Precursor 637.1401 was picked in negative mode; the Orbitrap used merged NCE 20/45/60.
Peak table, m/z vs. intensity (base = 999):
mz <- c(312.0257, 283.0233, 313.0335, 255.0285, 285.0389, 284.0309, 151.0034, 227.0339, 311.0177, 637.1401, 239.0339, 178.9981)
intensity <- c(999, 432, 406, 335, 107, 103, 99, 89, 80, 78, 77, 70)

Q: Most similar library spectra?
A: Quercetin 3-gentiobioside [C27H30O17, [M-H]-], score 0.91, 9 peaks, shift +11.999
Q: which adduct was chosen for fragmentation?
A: [M-H]-
Q: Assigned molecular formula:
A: C28H30O17
Q: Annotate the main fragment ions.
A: 313.0335 C16H9O7-; 312.0257 C16H8O7-; 283.0233 C15H7O6-
Q: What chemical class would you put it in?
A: Phenylpropanoids and polyketides > Flavonoids > Flavonoid glycosides
Q: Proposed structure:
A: O=c1c(OC2OC(CO)C(O)C(O)C2OC2OC(CO)C(O)C(O)C2O)c(-c2ccc(O)cc2)oc2cc3c(c(O)c12)OCO3
